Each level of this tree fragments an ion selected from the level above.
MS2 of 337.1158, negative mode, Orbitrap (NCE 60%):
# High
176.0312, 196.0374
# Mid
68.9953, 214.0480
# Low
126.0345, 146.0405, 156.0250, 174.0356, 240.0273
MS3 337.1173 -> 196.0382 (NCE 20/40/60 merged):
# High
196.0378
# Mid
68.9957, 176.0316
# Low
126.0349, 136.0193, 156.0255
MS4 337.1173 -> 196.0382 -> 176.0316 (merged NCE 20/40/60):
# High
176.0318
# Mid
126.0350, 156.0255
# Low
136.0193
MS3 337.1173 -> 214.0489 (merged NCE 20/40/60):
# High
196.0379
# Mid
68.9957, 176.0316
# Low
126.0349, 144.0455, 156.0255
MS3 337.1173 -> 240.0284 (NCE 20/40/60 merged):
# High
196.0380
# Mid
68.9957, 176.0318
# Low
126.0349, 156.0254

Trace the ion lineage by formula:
C17H16F3N2O2- -(C7H11NO2)-> C10H5F3N- -(FH)-> C10H4F2N-
1. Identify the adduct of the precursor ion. [M-H]-
2. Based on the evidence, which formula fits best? C17H17F3N2O2
3. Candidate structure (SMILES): O=C(NCC1CCCOC1)c1cnc2ccccc2c1C(F)(F)F
